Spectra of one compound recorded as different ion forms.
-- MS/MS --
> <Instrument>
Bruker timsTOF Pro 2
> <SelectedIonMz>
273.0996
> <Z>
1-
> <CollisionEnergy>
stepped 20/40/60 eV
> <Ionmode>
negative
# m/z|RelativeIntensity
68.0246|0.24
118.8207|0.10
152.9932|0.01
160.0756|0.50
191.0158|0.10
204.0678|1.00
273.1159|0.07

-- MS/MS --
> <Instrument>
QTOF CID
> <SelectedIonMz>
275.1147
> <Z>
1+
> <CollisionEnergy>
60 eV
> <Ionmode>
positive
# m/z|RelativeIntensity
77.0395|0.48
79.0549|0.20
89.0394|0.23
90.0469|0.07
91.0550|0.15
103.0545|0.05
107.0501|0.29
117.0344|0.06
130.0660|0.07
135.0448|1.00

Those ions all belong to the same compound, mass 274.1069 from 273.0996 as [M-H]-; 274.1074 from 275.1147 as [M+H]+.
Formula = C13H14N4O3
Fragments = from the [M+H]+ precursor, 135.0448 C8H7O2+, 107.0501 C7H7O+, 89.0394 C7H5+, 79.0549 C6H7+, 77.0395 C6H5+
Smiles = O=C(CCn1cncn1)NCc1cccc(C(=O)O)c1
